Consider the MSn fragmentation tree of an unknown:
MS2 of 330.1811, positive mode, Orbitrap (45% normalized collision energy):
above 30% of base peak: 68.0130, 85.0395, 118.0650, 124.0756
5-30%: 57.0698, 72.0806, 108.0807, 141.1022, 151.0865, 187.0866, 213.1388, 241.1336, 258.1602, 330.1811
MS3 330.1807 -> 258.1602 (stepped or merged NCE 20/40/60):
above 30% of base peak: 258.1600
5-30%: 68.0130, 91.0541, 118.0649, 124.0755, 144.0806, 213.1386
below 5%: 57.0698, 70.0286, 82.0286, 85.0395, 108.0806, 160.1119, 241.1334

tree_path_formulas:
C18H24N3O3+ -(C3H4O2)-> C15H20N3O+
1. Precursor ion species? [M+H]+
2. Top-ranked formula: C18H23N3O3
3. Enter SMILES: CCCCNc1cc(=O)n(-c2ccccc2C)nc1C(=O)OCC
